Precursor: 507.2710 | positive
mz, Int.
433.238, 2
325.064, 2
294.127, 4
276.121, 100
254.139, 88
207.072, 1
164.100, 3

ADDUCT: [2M+H]+
FORMULA: C13H19NO4
INSTRUMENT: Bruker timsTOF Pro 2
COLLISION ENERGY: 20 eV
CCS: 211.6
